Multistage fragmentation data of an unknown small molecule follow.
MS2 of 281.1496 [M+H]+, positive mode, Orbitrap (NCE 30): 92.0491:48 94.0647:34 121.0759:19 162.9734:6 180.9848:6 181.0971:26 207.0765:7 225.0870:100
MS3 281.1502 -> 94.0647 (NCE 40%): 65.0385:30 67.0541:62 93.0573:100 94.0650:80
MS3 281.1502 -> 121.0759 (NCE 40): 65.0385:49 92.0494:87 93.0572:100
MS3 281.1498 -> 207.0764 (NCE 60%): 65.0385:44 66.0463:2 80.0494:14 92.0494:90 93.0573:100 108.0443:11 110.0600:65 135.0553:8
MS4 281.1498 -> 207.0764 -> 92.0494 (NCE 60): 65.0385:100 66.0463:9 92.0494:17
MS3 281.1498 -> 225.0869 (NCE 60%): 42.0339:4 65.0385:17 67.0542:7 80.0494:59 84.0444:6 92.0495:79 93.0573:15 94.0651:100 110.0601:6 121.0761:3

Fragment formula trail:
C14H21N2O4+ -(C8H13NO4)-> C6H8N+
C14H21N2O4+ -(C7H12O4)-> C7H9N2+
C14H21N2O4+ -(C4H10O)-> C10H11N2O3+ -(C4H5NO3)-> C6H6N+
C14H21N2O4+ -(C4H8)-> C10H13N2O4+
Formula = C14H20N2O4
Smiles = CC(C)(C)OC(=O)N(CCC(=O)O)Cc1cccnc1
Name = 3-{[(tert-butoxy)carbonyl][(pyridin-3-yl)methyl]amino}propanoic acid
